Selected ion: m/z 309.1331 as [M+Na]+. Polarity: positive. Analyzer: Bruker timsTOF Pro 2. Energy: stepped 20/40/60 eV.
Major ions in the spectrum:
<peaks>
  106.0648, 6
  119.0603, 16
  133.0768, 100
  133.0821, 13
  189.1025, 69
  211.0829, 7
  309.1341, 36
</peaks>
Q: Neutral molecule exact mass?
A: 286.1430
Q: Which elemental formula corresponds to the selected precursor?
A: C15H18N4NaO2+
Q: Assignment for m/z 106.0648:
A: C7H8N+
Q: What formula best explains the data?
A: C15H18N4O2
Q: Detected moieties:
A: lactam; aniline nitrogen; benzene ring
Q: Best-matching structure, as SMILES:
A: N1(Cc2noc(CC)n2)CC(C)C(=O)Nc2ccccc21
